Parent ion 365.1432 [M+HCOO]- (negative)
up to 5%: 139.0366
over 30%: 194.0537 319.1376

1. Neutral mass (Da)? 320.1449
2. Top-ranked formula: C16H18F2N4O
3. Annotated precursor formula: C17H19F2N4O3-
4. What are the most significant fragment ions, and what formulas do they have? 319.1376 C16H17F2N4O-, 194.0537 C9H6F2N3-
5. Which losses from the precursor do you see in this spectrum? CH2O2 (formic acid from the adduct) to 319.1376
6. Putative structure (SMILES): O=C(CCC1CCNC1)Nc1cc(-c2cc(F)cc(F)c2)[nH]n1
7. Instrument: Orbitrap ID-X
8. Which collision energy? merged NCE 15/20/60
